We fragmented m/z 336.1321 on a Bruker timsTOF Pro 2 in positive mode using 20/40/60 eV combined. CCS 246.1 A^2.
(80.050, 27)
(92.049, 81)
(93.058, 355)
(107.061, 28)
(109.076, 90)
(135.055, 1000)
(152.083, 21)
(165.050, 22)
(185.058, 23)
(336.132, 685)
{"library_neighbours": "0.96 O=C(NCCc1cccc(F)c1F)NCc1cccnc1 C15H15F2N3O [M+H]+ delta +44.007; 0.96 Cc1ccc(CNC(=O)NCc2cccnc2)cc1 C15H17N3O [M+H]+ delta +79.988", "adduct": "[M+H]+", "candidate_formulas": "C17H16F3N3O (+0.8 ppm), C16H24Cl2FNO (+8.7 ppm), C15H18FN5OS (+9.6 ppm); 60 CHNOPSFCl formulas within 10 ppm", "formula": "C17H16F3N3O", "smiles": "O=C(NCc1cccnc1)NC1(C(F)(F)F)CCc2ccccc21"}
